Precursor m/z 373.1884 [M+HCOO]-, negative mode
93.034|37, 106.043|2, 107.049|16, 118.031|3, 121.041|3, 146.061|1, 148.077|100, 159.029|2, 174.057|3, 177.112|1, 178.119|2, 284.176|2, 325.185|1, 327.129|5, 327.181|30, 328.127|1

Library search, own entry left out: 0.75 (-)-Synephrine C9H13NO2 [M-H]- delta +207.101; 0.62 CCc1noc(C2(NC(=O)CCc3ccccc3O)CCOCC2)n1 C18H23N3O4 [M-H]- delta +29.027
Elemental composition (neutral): C18H24N4O2
Functional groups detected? urea, benzene ring, pyrazole
Molecular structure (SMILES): Cc1nn(C)c(C)c1CCNC(=O)NC1c2ccccc2OC1C
MS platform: Bruker timsTOF Pro 2
CE: stepped 20/40/60 eV
Collision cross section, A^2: 200.7
